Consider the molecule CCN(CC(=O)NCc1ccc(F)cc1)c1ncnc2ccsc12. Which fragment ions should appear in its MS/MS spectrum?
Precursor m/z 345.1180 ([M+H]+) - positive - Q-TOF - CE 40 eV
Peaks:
{"m_z": [345.1178, 193.0673, 192.0594, 180.0592, 167.1186, 165.0356, 164.0281, 109.0446], "rel_int": [23.1, 20.9, 14.5, 10.0, 42.6, 52.6, 100.0, 15.4]}
Collision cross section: 177.5
